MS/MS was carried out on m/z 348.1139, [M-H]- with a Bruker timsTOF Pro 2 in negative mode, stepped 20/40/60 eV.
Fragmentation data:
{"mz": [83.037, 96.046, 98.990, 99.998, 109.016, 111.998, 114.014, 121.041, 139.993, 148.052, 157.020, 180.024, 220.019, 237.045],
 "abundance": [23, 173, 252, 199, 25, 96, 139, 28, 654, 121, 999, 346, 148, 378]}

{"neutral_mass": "349.1209", "precursor_ion": "C15H18N5O3S-", "fragments": "237.045 C9H9N4O2S-, 220.019 C9H6N3O2S-, 180.024 C7H6N3OS-, 157.020 C4H5N4OS-, 139.993 C4H2N3OS-, 114.014 C3H4N3S-, 99.998 C2H2N3S-, 96.046 C5H6NO-", "formula": "C15H19N5O3S", "rdbe": "9", "groups": "amide; urea; thioether; furan", "smiles": "O=C(CSc1nncn1Cc1ccco1)NC(=O)NC1CCCC1"}
